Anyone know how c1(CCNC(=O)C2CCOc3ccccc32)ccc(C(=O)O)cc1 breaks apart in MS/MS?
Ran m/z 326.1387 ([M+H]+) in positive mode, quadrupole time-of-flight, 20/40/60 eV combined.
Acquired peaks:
326.139:16[C19H20NO4+] 308.128:33[C19H18NO3+] 166.087:24[C9H12NO2+] 149.060:14[C9H9O2+] 133.065:100[C9H9O+] 131.050:42[C9H7O+] 105.070:65[C8H9+] 103.055:20[C8H7+]
CCS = 175.1
